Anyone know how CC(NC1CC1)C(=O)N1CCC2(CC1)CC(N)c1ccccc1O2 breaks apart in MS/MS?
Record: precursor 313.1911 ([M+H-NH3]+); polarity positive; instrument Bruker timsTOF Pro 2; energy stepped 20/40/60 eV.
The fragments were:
77.038 = 7.2% = C6H5+ | 84.081 = 71.1% = C5H10N+ | 86.096 = 9.0% = C5H12N+ | 91.055 = 7.3% = C7H7+ | 107.050 = 40.0% = C7H7O+ | 129.070 = 7.5% = C10H9+ | 129.103 = 7.1% = C6H13N2O+ | 144.057 = 9.2% = C10H8O+ | 152.082 = 18.8% = C9H12O2+ | 157.065 = 31.1% = C11H9O+ | 185.096 = 100.0% = C13H13O+ | 200.108 = 20.2% = C13H14NO+ | 202.123 = 16.7% = C13H16NO+ | 313.191 = 92.8% = C19H25N2O2+
CCS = 182.3
